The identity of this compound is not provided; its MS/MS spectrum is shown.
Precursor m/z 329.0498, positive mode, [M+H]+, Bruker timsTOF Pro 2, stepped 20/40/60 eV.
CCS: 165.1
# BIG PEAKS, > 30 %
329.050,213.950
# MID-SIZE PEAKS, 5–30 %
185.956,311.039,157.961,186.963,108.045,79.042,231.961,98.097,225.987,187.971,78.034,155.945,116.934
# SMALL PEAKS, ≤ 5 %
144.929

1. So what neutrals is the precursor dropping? H2O (water) to 311.039
2. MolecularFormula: C13H17BrN2O3
3. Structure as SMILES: CC(O)CN(C(=O)c1cc(=O)n(C)cc1Br)C1CC1
